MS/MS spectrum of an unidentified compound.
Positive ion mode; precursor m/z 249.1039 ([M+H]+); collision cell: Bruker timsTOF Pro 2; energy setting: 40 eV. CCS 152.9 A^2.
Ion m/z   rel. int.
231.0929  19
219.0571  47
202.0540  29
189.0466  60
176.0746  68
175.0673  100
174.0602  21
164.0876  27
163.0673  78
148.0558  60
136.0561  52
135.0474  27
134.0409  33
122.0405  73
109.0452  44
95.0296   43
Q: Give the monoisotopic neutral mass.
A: 248.0961
Q: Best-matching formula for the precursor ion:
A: C13H14FN2O2+
Q: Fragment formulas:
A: 176.0746 C10H9FN2+, 175.0673 C10H8FN2+, 163.0673 C9H8FN2+
Q: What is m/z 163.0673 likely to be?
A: C9H8FN2+
Q: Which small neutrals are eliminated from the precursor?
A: C3H6O2 (C3H6O2 (methyl acetate or propionic acid)) to 175.0673
Q: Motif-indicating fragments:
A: 109.0452 = fluorobenzyl
Q: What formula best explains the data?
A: C13H13FN2O2
Q: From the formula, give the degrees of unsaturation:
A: 8
Q: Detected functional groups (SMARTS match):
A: carboxylic acid, benzene ring, pyrazole, aryl fluoride
Q: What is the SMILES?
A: CCCc1c(C(=O)O)cnn1-c1ccc(F)cc1
Q: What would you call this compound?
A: 1-(4-fluorophenyl)-5-propyl-1H-pyrazole-4-carboxylic acid
